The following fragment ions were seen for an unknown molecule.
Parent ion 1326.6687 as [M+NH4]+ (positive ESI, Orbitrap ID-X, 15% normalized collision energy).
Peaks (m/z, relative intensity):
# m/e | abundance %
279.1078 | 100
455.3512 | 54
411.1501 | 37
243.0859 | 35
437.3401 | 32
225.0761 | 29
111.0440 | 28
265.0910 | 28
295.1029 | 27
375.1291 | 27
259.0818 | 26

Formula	C62H100O29
Smiles	CC1OC(OC2C(OC(=O)C34CCC(C)(C)CC3C3=CCC5C6(C)CCC(OC7OC(COC8OCC(O)C(O)C8O)C(O)C(O)C7O)C(C)(C)C6CCC5(C)C3(C)CC4O)OCC(O)C2O)C(O)C(O)C1OC1OCC(O)C(OC2OCC(O)C(O)C2O)C1O
Name	Astersaponin F
Reported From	Aster tataricus
